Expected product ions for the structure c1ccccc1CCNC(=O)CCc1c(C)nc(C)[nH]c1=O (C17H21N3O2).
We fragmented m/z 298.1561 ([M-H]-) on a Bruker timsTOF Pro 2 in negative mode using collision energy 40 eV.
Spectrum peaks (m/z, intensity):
177.0670; I=76 C9H9N2O2- | 176.0833; I=20 C9H10N3O- | 175.0516; I=13 C9H7N2O2- | 174.0674; I=38 C9H8N3O- | 162.0436; I=61 C8H6N2O2- | 158.0721; I=10 C9H8N3- | 151.0878; I=3 C8H11N2O- | 149.0724; I=100 C8H9N2O- | 136.0646; I=47 C7H8N2O- | 135.0563; I=27 C7H7N2O- | 123.0568; I=8 C6H7N2O-
